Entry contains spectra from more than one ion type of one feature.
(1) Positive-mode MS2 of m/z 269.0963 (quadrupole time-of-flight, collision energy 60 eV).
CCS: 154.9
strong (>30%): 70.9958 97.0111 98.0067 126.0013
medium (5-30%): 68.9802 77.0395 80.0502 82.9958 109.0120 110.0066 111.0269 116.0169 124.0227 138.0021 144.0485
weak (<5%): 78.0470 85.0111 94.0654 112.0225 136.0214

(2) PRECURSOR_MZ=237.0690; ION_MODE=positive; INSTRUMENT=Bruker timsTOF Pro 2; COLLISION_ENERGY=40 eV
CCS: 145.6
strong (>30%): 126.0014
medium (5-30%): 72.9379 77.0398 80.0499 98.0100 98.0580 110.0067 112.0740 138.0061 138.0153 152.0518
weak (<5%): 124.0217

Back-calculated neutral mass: 268.0890 from 269.0963 as [M+H]+; 268.0879 from 237.0690 as [M+H-CH3OH]+.
Which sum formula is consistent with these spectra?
C12H16N2O3S
MS2 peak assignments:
from the [M+H-CH3OH]+ precursor, 126.0014 C5H4NOS+; 110.0067 C5H4NS+; 80.0499 C5H6N+; 77.0398 C6H5+
Tentative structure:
COCc1ncsc1C(=O)N1CCOCC12CC2
What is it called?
4-[4-(methoxymethyl)-1,3-thiazole-5-carbonyl]-7-oxa-4-azaspiro[2.5]octane
